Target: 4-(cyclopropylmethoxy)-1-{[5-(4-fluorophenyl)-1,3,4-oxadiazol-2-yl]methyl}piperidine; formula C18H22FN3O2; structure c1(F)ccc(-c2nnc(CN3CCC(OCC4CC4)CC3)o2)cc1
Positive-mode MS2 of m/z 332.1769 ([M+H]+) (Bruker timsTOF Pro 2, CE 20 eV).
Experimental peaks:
96.0811:2 98.0969:11 114.0920:7 168.1390:100 211.1088:3 332.1781:7
Ion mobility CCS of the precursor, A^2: 187.8
